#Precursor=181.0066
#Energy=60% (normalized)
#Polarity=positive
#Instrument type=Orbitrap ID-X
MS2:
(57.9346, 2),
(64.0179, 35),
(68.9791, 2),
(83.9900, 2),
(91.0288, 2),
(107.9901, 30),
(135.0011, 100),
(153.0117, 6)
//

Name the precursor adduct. [M+H]+. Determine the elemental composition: C7H4N2O2S. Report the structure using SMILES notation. O=C(O)c1ncnc2sccc12.
